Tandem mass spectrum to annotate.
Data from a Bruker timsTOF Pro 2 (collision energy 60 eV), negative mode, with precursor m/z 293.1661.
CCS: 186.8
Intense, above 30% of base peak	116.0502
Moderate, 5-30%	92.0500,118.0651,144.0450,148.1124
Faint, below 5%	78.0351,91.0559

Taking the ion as [M-H]-, the neutral mass is 293.1661 + 1.0073 = 294.1734 Da.
Taking C19H22N2O from the 15 candidates at 10 ppm (+0.6 ppm error, RDBE 10).
Proposed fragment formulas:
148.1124 C10H14N-, loss of C9H7NO
144.0450 C9H6NO-, loss of C10H15N
118.0651 C8H8N-, loss of C11H13NO
116.0502 C8H6N-, loss of C11H15NO
92.0500 C6H6N-, loss of C13H15NO
Annotation: CCCCc1ccc(NC(=O)C2CC2c2cccnc2)cc1, C19H22N2O
